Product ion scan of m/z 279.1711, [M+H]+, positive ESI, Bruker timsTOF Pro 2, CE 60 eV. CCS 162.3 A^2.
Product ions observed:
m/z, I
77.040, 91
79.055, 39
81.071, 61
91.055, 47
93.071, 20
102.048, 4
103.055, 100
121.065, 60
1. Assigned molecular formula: C15H22N2O3
2. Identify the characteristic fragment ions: 91.055 = benzyl/tropylium; 77.040 = phenyl
3. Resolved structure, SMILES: O=C(NCCc1ccccc1O)NC1CCCOCC1
